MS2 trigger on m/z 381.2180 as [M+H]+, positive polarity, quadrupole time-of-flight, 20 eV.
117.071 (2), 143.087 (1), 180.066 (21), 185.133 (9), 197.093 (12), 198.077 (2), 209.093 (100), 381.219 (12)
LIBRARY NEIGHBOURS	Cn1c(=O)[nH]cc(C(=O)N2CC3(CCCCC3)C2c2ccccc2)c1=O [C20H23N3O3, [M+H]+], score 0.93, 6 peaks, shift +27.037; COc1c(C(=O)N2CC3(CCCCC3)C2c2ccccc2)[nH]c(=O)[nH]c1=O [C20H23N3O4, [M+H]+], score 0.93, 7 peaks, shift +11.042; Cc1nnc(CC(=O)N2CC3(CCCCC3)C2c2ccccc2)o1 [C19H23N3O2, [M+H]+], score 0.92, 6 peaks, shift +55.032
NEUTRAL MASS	380.2100
FORMULA	C23H28N2O3
FRAGMENTS	209.093 C10H13N2O3+, 197.093 C9H13N2O3+, 185.133 C14H17+, 180.066 C9H10NO3+
SMILES	O=C(c1coc(C2CCOCC2)n1)N1CC2(CCCCC2)C1c1ccccc1
NAME	2-[2-(oxan-4-yl)-1,3-oxazole-4-carbonyl]-1-phenyl-2-azaspiro[3.5]nonane
